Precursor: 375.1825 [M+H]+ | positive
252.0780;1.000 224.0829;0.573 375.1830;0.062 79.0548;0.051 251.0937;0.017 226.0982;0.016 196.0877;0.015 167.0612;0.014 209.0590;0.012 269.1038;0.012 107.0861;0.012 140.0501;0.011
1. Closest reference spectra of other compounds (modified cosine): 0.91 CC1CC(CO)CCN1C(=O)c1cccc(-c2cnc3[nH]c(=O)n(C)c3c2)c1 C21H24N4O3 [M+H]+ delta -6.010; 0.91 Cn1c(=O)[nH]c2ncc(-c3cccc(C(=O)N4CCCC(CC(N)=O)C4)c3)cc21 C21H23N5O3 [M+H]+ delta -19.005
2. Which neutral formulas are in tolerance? C22H22N4O2 (+2.5 ppm), C14H23F5N4O2 (+3.0 ppm), C11H30N6O4S2 (-4.7 ppm), C17H20F2N8 (-7.2 ppm); 81 CHNOPSFCl formulas within 10 ppm
3. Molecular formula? C22H22N4O2
4. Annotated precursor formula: C22H23N4O2+
5. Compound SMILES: Cn1c(=O)[nH]c2ncc(-c3cccc(C(=O)N4CC5C6CCC(C6)C54)c3)cc21
6. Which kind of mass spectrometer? Bruker timsTOF Pro 2
7. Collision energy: 40 eV
8. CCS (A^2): 199.7
